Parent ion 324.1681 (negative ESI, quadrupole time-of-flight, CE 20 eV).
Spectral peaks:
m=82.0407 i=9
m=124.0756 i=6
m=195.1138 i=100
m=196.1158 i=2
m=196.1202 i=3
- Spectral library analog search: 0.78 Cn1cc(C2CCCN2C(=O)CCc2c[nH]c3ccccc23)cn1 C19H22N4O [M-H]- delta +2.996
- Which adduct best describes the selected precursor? [M+HCOO]-
- Give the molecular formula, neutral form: C13H21N5O2
- Write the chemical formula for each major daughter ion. 195.1138 C10H15N2O2-; 124.0756 C7H10NO-; 82.0407 C3H4N3-
- Functional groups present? amide, piperidine
- Best-matching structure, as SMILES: CCNC(=O)CC1CCCCN1C(=O)c1cnnn1C
